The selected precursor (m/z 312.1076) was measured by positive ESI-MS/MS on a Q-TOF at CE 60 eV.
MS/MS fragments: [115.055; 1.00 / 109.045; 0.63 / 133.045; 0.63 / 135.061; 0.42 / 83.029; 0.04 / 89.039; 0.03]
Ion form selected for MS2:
[M+H]+
What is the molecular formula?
C15H18FNO3S
Assigned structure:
CC1C(NC(=O)C2(c3ccccc3F)CC2)CCS1(=O)=O
